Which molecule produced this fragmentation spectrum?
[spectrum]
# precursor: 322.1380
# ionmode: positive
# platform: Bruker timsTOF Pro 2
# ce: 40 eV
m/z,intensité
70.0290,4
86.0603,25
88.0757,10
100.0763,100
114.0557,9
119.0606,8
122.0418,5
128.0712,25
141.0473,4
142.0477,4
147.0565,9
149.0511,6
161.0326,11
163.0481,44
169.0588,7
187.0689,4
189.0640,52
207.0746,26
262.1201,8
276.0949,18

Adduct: [M+H]+
Formula: C13H18F3N3O3
Groups: amide, alcohol, morpholine, pyrazole, trifluoromethyl
Smiles: O=C(Cn1cc(CCCO)c(C(F)(F)F)n1)N1CCOCC1
